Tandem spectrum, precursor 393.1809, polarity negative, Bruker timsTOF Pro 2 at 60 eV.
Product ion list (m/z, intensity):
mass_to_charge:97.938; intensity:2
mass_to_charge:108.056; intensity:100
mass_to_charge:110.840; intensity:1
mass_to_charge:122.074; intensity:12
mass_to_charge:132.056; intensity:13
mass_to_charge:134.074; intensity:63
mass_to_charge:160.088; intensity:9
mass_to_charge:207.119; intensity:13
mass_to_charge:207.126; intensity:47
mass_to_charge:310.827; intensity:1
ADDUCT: [M+Cl]-
NEUTRAL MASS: 358.2117
CANDIDATE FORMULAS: C18H26N6O2 (-0.6 ppm), C13H29F3N6S (-3.2 ppm), C11H31FN8S2 (+5.0 ppm), C14H32ClFN4O3 (-8.9 ppm); 39 CHNOPSFCl formulas within 10 ppm
FORMULA: C18H26N6O2
PRECURSOR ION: C18H26ClN6O2-
FRAGMENTS: 207.126 C10H15N4O-; 160.088 C9H10N3-; 132.056 C7H6N3-; 108.056 C5H6N3-
RDBE: 9
NAME: N-[(3S,4S)-3-[(2-methylpyrimidin-4-yl)amino]oxan-4-yl]-2-(1,3,5-trimethyl-1H-pyrazol-4-yl)acetamide
SMILES: n1c(NC2COCCC2NC(=O)Cc2c(C)nn(C)c2C)ccnc1C
